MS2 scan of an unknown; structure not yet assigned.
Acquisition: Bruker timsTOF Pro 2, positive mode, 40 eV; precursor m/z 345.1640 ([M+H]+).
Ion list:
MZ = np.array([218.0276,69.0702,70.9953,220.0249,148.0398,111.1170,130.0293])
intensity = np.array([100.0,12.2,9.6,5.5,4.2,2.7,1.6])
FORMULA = C19H24N2O2S
SMILES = CC1(C)CCCCC1NCc1csc(-c2cccc(C(=O)O)c2)n1
